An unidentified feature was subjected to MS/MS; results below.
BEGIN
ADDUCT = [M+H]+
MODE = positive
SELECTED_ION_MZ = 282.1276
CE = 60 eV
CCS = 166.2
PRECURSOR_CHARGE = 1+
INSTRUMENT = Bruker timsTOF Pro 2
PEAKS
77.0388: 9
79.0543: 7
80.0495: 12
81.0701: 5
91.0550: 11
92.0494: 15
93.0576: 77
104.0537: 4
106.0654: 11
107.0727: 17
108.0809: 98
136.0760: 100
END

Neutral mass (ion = [M+H]+): 282.1276 - 1.0073 = 281.1203 Da.
20 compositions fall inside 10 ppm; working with C13H19N3O2S (+1.9 ppm; RDBE 6).
Which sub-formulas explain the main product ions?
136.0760 C8H10NO+, loss of C5H10N2OS
108.0809 C7H10N+, loss of C6H10N2O2S
107.0727 C7H9N+, loss of C6H11N2O2S
93.0576 C6H7N+, loss of C7H13N2O2S
92.0494 C6H6N+, loss of C7H14N2O2S
Explained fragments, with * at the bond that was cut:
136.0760 *Cc1c(C)cc(C)[nH]c1=O
This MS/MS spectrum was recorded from Cc1cc(C)c(CNC(=O)N2CCSCC2)c(=O)[nH]1, which has the formula C13H19N3O2S.
